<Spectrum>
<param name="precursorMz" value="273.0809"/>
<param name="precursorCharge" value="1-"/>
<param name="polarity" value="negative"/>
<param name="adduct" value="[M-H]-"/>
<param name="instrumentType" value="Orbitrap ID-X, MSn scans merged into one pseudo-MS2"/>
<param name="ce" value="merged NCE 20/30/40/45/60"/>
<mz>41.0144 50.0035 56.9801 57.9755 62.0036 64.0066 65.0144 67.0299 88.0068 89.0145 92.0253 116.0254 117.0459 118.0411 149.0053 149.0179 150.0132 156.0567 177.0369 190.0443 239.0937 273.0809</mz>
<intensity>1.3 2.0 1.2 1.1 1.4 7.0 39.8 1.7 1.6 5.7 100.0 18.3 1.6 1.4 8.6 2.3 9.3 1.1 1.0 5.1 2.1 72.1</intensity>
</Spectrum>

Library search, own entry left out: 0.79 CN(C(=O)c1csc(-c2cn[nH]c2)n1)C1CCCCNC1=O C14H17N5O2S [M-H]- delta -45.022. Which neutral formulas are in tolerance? C11H16FN2O3P (-0.3 ppm), C13H14N4OS (-2.4 ppm), C12H18O5S (+2.5 ppm), C7H13F3N4O4 (-2.6 ppm), C10H20F2O2S2 (+3.3 ppm); 15 CHNOPSFCl formulas within 5 ppm. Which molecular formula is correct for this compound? C13H14N4OS. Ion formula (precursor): C13H13N4OS-. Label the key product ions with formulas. 150.0132 C6H4N3S-; 149.0053 C6H3N3S-; 65.0144 C3HN2-. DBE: 9. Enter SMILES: C=CCN(C(=O)c1csc(-c2cnc[nH]2)n1)C1CC1.
